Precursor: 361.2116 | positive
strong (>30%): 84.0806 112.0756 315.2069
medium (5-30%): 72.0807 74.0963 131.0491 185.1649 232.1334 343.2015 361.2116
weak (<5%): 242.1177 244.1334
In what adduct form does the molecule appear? [M+H]+. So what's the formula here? C20H28N2O4. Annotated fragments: 315.2069 C19H27N2O2+; 112.0756 C6H10NO+; 84.0806 C5H10N+. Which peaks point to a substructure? 84.0806 = tetrahydropyridinium (piperidine type). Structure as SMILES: CC(C)N(C)C(=O)C1CCN(C(=O)CCc2ccc(C(=O)O)cc2)CC1. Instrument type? Orbitrap ID-X. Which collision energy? 30% (normalized).
